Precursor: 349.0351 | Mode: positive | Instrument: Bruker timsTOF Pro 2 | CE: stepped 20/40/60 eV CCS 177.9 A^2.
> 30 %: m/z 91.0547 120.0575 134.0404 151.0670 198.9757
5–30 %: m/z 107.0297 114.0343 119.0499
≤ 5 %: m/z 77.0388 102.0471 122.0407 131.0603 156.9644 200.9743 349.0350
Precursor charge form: [M+H]+. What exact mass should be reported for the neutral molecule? 348.0274. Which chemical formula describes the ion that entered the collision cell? C16H15BrFN2O+. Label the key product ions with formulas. 198.9757 C8H8BrO+, 151.0670 C8H8FN2+, 134.0404 C8H5FN+, 120.0575 C8H8O+, 91.0547 C7H7+. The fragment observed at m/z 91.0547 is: C7H7+. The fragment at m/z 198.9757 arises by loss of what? C8H7FN2. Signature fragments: 91.0547 = benzyl/tropylium. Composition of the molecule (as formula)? C16H14BrFN2O. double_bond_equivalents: 10. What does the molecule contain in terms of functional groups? alcohol, secondary amine, nitrile, benzene ring, aryl fluoride, aryl bromide. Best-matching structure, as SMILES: N#Cc1cc(CNC(CO)c2cccc(Br)c2)ccc1F.
